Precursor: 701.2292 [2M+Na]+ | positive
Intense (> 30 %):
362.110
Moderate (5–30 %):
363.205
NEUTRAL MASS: 339.1195
FORMULA: C16H16F3N3O2
INSTRUMENT: Bruker timsTOF Pro 2
COLLISION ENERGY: 20 eV
CCS: 257.0
